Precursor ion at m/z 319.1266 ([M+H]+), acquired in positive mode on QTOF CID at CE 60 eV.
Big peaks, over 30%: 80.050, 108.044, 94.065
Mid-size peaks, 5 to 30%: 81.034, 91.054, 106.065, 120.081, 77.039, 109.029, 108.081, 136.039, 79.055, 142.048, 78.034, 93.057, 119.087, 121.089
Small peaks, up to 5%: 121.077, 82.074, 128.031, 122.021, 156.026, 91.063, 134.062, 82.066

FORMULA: C14H17F3N2O3
FRAGMENTS: 142.048 C4H7F3NO+, 136.039 C7H6NO2+, 109.029 C6H5O2+, 108.044 C6H6NO+, 94.065 C6H8N+, 81.034 C5H5O+, 80.050 C5H6N+, 78.034 C5H4N+
RDBE: 6
SMILES: CC1(C)CN(C(=O)c2ocnc2C2CC2)CC(C(F)(F)F)O1
